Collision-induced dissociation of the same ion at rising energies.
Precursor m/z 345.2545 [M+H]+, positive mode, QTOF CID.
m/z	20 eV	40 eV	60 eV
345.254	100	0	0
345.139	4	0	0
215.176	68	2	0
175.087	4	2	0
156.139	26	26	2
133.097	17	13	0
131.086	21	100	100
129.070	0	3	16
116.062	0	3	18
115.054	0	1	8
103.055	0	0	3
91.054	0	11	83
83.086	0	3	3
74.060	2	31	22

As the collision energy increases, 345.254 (C21H33N2O2+) gives way to 131.086 (C10H11+) as the dominant ion.
Q: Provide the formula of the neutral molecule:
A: C21H32N2O2
Q: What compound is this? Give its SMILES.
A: CC1CCC(N(CCO)CC(=O)N(C)C2CCCc3ccccc32)C1
